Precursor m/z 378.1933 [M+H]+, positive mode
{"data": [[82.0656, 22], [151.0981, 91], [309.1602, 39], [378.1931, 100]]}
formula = C21H23N5O2
smiles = Cc1cccc(Oc2ccc(NC(=O)CN3CCC(n4cncn4)C3)cc2)c1
name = N-[4-(3-methylphenoxy)phenyl]-2-[3-(1H-1,2,4-triazol-1-yl)pyrrolidin-1-yl]acetamide
instrument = Bruker timsTOF Pro 2
collision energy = 20 eV
ccs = 206.3
